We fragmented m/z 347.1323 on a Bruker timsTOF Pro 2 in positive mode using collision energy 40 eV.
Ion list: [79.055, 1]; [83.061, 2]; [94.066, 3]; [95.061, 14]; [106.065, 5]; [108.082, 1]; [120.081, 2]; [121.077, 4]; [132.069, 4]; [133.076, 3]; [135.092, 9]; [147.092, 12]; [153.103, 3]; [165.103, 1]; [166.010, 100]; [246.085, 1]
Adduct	[M+H]+
Neutral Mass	346.1241
Precursor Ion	C17H17F2N4O2+
Fragments	166.010 C8H2F2NO+, 147.092 C9H11N2+, 135.092 C8H11N2+, 132.069 C8H8N2+, 121.077 C7H9N2+, 106.065 C7H8N+
Formula	C17H16F2N4O2
Rdbe	11
Groups	amide; alcohol; nitrile; benzene ring; pyrrolidine; pyrazole; aryl fluoride
Name	3,5-difluoro-4-[(3S,4R)-3-(hydroxymethyl)-4-(1-methyl-1H-pyrazol-4-yl)pyrrolidine-1-carbonyl]benzonitrile
Smiles	Cn1cc(C2CN(C(=O)c3c(F)cc(C#N)cc3F)CC2CO)cn1
